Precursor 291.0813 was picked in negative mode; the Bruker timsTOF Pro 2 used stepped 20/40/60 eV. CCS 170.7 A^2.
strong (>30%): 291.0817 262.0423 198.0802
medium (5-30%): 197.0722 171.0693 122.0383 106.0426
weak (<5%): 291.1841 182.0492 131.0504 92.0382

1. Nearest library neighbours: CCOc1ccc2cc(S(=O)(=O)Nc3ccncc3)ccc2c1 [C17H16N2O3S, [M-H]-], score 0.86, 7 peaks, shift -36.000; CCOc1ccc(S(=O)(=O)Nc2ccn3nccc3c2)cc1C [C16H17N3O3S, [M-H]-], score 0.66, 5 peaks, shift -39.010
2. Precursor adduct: [M-H]-
3. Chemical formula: C14H16N2O3S
4. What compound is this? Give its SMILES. CCOc1ccc(S(=O)(=O)Nc2ccncc2)cc1C
5. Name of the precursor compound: 4-ethoxy-3-methyl-N-(pyridin-4-yl)benzene-1-sulfonamide
